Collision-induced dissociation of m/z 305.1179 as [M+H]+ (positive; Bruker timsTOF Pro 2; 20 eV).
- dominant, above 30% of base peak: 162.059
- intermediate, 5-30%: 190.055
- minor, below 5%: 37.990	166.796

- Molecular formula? C12H20N2O5S
- SMILES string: CS(=O)(=O)N1CCCC(C(=O)N(CC(=O)O)C2CC2)C1
